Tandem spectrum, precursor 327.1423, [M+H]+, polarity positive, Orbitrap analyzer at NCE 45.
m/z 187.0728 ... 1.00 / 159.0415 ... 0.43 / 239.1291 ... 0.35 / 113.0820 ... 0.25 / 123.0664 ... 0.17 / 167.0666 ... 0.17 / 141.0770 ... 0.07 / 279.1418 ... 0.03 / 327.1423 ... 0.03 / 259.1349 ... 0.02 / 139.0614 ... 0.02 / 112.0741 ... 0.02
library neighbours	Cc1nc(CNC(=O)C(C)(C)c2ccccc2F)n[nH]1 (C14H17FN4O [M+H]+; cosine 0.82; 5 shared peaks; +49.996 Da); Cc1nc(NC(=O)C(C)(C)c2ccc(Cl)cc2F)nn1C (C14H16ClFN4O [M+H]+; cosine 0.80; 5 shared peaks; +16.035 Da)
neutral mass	326.1354
candidate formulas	C17H23FO3S (-0.5 ppm), C13H14N10O (-0.6 ppm), C15H17F3N4O (-1.3 ppm), C14H21F3O5 (+2.8 ppm), C14H24F2O4S (-4.0 ppm); 26 CHNOPSFCl formulas within 5 ppm
formula	C15H17F3N4O
precursor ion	C15H18F3N4O+
fragments	279.1418 C14H17F2N4+; 239.1291 C14H15N4+; 187.0728 C10H10F3+; 167.0666 C10H9F2+; 141.0770 C5H9N4O+; 123.0664 C5H7N4+; 113.0820 C4H9N4+
groups	amide; benzene ring; trifluoromethyl
smiles	Cc1nc(NC(=O)C(C)(C)c2cccc(C(F)(F)F)c2)nn1C
